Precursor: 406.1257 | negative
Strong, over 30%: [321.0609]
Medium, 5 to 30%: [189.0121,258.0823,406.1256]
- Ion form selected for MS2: [M-H]-
- Identify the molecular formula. C19H25N3O3S2
- Putative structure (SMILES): O=S(=O)(c1ccc(-c2csc(NCC3CCCO3)n2)cc1)N1CCCCC1
- Instrument: Bruker timsTOF Pro 2
- Energy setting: 40 eV
- CCS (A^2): 207.8
